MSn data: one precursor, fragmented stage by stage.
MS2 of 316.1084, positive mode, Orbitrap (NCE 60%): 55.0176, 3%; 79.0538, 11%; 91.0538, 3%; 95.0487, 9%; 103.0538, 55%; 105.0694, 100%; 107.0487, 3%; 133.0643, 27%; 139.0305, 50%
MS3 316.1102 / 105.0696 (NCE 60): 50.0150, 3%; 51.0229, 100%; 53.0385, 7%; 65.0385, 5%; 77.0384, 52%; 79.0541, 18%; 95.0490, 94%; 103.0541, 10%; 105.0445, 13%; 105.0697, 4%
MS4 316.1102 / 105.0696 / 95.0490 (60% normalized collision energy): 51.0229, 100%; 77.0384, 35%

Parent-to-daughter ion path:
C18H19ClNO2+, minus C10H10ClNO2 gives C8H9+
- Adduct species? [M+H]+
- Based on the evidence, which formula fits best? C18H18ClNO2
- Can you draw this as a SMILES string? N(CCc1cccc(Cl)c1)C(=O)C1COc2ccccc2C1
